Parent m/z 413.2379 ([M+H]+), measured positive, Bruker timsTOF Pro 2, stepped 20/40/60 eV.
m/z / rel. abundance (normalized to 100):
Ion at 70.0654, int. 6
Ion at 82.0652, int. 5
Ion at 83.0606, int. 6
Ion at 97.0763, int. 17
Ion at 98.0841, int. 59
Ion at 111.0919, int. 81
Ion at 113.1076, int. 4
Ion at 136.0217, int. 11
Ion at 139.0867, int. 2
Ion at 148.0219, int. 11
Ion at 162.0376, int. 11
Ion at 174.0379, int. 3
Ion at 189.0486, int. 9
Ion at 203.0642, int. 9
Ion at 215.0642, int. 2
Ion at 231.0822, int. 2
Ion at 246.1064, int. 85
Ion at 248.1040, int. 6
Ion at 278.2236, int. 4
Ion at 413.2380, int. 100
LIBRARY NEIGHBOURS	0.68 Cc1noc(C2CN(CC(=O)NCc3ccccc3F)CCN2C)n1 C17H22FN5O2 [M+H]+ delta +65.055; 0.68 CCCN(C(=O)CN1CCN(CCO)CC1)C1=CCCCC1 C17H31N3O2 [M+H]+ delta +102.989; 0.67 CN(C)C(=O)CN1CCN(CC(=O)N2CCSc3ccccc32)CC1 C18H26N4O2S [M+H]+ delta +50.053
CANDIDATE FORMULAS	C23H32N4OS (+2.3 ppm), C13H27F3N10O2 (+8.7 ppm), C15H33FN6O4S (+9.3 ppm); 74 CHNOPSFCl formulas within 10 ppm
FORMULA	C23H32N4OS
FRAGMENTS	246.1064 C13H16N3S+, 111.0919 C6H11N2+, 98.0841 C5H10N2+
GROUPS	amide; tertiary amine; benzene ring; piperidine; piperazine; thiazole
SMILES	c12ccccc1nc(CN1CCN(CC(=O)N3CCCC4CCCCC43)CC1)s2
